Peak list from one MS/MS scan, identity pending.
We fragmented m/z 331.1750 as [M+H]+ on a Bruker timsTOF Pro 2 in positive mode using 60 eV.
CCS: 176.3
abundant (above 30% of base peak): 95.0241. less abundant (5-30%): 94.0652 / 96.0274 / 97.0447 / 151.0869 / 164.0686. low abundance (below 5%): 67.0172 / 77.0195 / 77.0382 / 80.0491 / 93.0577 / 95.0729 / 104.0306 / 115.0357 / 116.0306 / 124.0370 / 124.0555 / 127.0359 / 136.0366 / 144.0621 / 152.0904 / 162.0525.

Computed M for [M+H]+: 331.1750 - 1.0073 = 330.1677
42 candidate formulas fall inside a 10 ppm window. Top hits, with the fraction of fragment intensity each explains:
C10H19FN10O2 +0.2 ppm, 94%
C15H21F3N4O +3.0 ppm, 99%
C10H22N10OS -6.5 ppm, 95%
C14H23FN4O4 -7.9 ppm, 94%
The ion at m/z 77.0195 discriminates the candidates: C15H21F3N4O gives C3H3F2+, while C10H22N10OS offers no subformula.
Given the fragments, C15H21F3N4O is the most plausible formula (+3.0 ppm; RDBE 6).
Diagnostic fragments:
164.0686 C7H9F3N+, loss of C8H13N3O
151.0869 C8H11N2O+, loss of C7H11F3N2
144.0621 C7H8F2N+, loss of C8H14FN3O
115.0357 C6H5F2+, loss of C9H17FN4O
104.0306 C4H4F2N+, loss of C11H18FN3O
95.0241 C4H3N2O+, loss of C11H19F3N2
94.0652 C6H8N+, loss of C9H14F3N3O
80.0491 C5H6N+, loss of C10H16F3N3O
Matched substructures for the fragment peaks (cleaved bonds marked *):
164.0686 *CC12CNCC1(C(F)(F)F)C2
151.0869 *C(=O)c1ccn(CC(C)C)n1
95.0241 *C(=O)c1ccn(*)n1
94.0652 *CC12CNCC1(*)C2
The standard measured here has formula C15H21F3N4O and structure CC(C)Cn1ccc(C(=O)NCC23CNCC2(C(F)(F)F)C3)n1.
